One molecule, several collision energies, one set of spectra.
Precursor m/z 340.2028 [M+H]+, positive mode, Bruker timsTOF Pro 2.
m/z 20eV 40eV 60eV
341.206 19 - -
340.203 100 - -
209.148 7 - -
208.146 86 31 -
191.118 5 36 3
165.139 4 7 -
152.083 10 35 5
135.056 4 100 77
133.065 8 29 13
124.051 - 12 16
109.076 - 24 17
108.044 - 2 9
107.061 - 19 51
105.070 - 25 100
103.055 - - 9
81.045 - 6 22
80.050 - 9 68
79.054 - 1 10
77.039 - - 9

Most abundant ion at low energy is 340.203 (C20H26N3O2+); at high energy it is 105.070 (C8H9+).
{"formula": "C20H25N3O2", "smiles": "Cc1ccc2c(c1)C(NC(=O)c1cnn(CC(C)C)c1C1CC1)CO2"}
